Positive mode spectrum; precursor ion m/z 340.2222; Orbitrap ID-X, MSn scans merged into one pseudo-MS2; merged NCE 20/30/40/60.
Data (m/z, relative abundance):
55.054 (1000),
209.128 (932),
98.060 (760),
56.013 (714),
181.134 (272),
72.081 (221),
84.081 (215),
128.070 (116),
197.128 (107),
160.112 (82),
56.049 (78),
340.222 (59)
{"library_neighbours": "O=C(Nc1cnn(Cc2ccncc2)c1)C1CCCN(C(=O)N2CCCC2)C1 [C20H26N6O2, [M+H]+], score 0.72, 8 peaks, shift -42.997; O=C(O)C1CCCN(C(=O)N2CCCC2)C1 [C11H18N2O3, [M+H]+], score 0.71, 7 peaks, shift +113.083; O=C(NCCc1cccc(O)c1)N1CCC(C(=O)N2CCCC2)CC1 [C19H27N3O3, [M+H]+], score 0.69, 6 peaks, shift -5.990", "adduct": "[M+H]+", "formula": "C17H29N3O4", "smiles": "C1CCC(C(=O)N(CCC(=O)O)C(C)C)CN1C(=O)N1CCCC1"}
